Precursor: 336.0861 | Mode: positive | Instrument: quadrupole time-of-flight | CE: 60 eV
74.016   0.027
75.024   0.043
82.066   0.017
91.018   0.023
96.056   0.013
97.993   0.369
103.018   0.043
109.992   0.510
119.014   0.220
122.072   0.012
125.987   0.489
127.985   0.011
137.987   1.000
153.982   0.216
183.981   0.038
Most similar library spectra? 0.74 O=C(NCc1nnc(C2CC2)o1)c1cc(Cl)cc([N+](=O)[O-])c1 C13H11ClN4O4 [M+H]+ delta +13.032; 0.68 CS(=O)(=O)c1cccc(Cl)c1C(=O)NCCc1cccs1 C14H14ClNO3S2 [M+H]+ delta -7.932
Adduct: [M+H]+
Top-ranked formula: C14H14ClN5O3
What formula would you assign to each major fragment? 109.992 C6H3Cl+, 103.018 C7H3O+, 75.024 C6H3+
Inferred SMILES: O=C(c1ccc([N+](=O)[O-])c(Cl)c1)N1CCC(c2nnc[nH]2)CC1
Known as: 1-(3-chloro-4-nitrobenzoyl)-4-(4H-1,2,4-triazol-3-yl)piperidine
